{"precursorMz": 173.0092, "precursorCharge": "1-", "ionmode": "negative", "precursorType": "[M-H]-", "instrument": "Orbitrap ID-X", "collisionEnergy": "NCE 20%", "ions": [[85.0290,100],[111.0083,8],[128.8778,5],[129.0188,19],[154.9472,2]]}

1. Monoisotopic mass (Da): 174.0164
2. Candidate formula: C6H6O6
3. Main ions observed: 129.0188 C5H5O4-, 111.0083 C5H3O3-, 85.0290 C4H5O2-
4. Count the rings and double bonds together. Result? 4
5. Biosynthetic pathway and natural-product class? Fatty acids / Fatty Acids and Conjugates
6. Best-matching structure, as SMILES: O=C(O)C=C(CC(=O)O)C(=O)O
7. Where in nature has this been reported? Oryza sativa, Homo sapiens, Aconitum japonicum, Aconitum barbatum
